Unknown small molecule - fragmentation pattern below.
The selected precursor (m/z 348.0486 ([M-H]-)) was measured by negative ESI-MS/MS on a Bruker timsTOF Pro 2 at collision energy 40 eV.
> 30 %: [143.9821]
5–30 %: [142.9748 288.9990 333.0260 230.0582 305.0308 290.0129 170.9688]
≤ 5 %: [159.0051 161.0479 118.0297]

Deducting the [M-H]- adduct from the precursor gives 348.0486 + 1.0073 = 349.0559 Da.
Mass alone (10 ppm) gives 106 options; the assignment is C15H15N3O3S2, error +1.1 ppm, RDBE 10.
Interpretation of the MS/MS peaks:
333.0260 C14H11N3O3S2-, loss of a methyl radical (CH3)
170.9688 C5H3N2OS2-, loss of C10H11NO2
159.0051 C5H7N2S2-, loss of C10H7NO3
143.9821 C4H4N2S2-, loss of C11H10NO3
142.9748 C4H3N2S2-, loss of C11H11NO3
Assign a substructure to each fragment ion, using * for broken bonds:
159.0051 *Nc1nc(C)c(SC)s1
We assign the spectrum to 2-methyl-N-[4-methyl-5-(methylsulfanyl)-1,3-thiazol-2-yl]-3-oxo-3,4-dihydro-2H-1,4-benzoxazine-8-carboxamide, formula C15H15N3O3S2, SMILES CSc1sc(NC(=O)c2cccc3c2OC(C)C(=O)N3)nc1C.
